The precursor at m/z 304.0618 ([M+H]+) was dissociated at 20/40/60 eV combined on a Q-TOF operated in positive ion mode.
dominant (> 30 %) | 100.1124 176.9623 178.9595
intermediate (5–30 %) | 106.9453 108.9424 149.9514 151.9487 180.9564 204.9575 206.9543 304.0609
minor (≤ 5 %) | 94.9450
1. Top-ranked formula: C12H15Cl2N3O2
2. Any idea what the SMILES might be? O=C(Cn1ncc(Cl)c(Cl)c1=O)N1CCCCCC1
